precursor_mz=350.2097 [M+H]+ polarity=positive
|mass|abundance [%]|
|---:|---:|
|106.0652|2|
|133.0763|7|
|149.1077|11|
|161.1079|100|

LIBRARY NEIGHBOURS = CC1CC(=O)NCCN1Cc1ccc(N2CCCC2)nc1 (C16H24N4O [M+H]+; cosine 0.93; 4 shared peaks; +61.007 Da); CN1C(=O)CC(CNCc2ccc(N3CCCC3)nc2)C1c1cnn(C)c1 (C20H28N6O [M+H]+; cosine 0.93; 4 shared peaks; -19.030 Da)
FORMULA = C19H23N7
GROUPS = pyridine; pyrrolidine; pyrazole
SMILES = C1CCCN1c1ccc(CNc2cncc(-n3nc(C)cc3C)n2)cn1
INSTRUMENT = Bruker timsTOF Pro 2
COLLISION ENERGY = 40 eV
CCS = 184.3
